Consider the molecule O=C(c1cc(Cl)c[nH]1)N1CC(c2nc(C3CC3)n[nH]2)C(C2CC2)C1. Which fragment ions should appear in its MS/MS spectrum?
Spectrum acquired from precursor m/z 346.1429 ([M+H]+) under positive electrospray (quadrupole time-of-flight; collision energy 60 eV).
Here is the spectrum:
major (over 30%): 99.995 [C4H3ClN+]; 110.072 [C5H8N3+]; 123.081 [C8H11O+]; 127.990 [C5H3ClNO+]; 136.088 [C7H10N3+]; 148.088 [C8H10N3+]; 160.088 [C9H10N3+]; 162.103 [C9H12N3+]; 190.135 [C11H16N3+]. moderate (5 to 30%): 122.073; 174.103 [C10H12N3+]; 188.119 [C11H14N3+].
